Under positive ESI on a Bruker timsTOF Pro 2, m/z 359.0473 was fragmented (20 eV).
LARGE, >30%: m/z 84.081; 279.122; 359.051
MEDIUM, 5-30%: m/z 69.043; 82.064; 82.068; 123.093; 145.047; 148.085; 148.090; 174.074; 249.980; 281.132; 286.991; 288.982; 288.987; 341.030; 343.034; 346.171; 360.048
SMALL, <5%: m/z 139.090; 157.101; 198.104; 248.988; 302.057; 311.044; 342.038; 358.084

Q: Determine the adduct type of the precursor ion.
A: [M+H]+
Q: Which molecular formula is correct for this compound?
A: C14H15ClN2O5S
Q: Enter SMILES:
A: O=C(O)c1ccc(S(=O)(=O)N2CC(=O)N(CC3CC3)C2)cc1Cl
